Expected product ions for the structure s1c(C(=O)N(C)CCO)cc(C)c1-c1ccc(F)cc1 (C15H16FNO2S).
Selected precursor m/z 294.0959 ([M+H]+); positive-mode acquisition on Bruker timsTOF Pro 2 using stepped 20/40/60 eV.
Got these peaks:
strong (>30%): 147.061 219.028
medium (5-30%): 146.053 294.096
weak (<5%): 127.055 145.045 191.034
